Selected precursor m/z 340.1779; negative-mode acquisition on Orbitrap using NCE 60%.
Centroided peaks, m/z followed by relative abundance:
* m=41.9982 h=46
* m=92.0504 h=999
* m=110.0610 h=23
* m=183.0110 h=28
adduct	[M-H]-
neutral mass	341.1852
formula	C18H23N5O2
fragments	92.0504 C6H6N-, 41.9982 CNO-
smiles	CN(C(=O)C1CCCN(C(=O)Nc2ccccc2)C1)c1cnn(C)c1
name	N3-methyl-N3-(1-methyl-1H-pyrazol-4-yl)-N1-phenylpiperidine-1,3-dicarboxamide
